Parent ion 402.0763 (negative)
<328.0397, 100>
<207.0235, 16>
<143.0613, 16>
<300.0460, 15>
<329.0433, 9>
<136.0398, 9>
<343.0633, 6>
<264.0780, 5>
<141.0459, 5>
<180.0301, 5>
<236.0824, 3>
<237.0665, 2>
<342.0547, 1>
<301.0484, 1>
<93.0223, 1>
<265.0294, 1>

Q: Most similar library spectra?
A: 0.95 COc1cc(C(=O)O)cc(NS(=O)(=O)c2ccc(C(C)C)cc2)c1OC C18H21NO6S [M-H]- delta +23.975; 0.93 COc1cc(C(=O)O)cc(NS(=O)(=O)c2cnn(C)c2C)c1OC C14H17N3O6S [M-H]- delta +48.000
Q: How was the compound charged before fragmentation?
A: [M-H]-
Q: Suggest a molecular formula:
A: C18H17N3O6S
Q: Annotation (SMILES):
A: COc1cc(C(=O)O)cc(NS(=O)(=O)c2cnn(-c3ccccc3)c2)c1OC
Q: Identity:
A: 3,4-dimethoxy-5-(1-phenyl-1H-pyrazole-4-sulfonamido)benzoic acid
Q: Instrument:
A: Bruker timsTOF Pro 2
Q: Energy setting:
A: 40 eV
Q: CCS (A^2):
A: 191.8
